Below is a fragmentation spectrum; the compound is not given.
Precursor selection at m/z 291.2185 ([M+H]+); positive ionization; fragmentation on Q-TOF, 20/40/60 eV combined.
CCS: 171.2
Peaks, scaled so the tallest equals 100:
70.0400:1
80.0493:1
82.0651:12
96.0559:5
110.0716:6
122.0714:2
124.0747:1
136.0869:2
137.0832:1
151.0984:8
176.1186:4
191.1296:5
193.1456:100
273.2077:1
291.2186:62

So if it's [M+H]+, the molecule itself is 291.2185 - 1.0073 = 290.2112 Da.
8 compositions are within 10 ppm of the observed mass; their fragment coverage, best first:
C16H26N4O +1.9 ppm, 100%
C14H31N2O2P -3.8 ppm, 98%
C9H23FN10 +7.3 ppm, 90%
C15H31ClN2O -4.4 ppm, 83%
In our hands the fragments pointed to C16H26N4O: +1.9 ppm, RDBE 6.
So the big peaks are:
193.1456 C10H17N4+, loss of C6H10O
191.1296 C10H15N4+, loss of C6H12O
176.1186 C10H14N3+, loss of C6H13NO
151.0984 C7H11N4+, loss of C9H16O
110.0716 C5H8N3+, loss of C11H19NO
96.0559 C4H6N3+, loss of C12H21NO
82.0651 C5H8N+, loss of C11H19N3O
Annotation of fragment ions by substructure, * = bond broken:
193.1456 *N1CCC(c2nncn2C2CC2)CC1
191.1296 *N1CCC(c2nncn2C2CC2)CC1
176.1186 *CCC(CC*)c1nncn1C1CC1
151.0984 *N1CCC(c2nncn2*)CC1
Structure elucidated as CC(C)(C)CC(=O)N1CCC(c2nncn2C2CC2)CC1; its formula is C16H26N4O.
